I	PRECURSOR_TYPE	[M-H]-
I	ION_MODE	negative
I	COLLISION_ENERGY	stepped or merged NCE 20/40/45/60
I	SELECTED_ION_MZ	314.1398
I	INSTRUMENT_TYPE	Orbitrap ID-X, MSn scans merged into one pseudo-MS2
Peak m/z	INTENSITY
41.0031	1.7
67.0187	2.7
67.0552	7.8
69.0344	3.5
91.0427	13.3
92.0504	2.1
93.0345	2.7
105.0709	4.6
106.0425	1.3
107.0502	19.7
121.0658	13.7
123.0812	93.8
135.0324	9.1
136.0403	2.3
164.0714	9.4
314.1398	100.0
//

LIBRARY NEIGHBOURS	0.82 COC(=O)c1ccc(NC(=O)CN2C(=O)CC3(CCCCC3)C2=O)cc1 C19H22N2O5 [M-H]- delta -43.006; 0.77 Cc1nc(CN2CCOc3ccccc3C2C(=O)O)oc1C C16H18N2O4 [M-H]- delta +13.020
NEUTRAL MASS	315.1471
CANDIDATE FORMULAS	C18H21NO4 (+0.1 ppm), C9H23FN5O4P (-0.3 ppm), C10H23ClFN5O3 (-0.9 ppm), C11H18F5N5 (-3.7 ppm), C19H17N5 (-4.2 ppm); 18 CHNOPSFCl formulas within 5 ppm
FORMULA	C18H21NO4
FRAGMENTS	164.0714 C9H10NO2-; 135.0324 C7H5NO2-; 123.0812 C8H11O-; 121.0658 C8H9O-; 107.0502 C7H7O-; 105.0709 C8H9-; 91.0427 C6H5N-; 67.0552 C5H7-
GROUPS	ester, amide, benzene ring, furan
SMILES	CCOC(=O)c1ccc(NC(=O)CCc2ccc(CC)o2)cc1
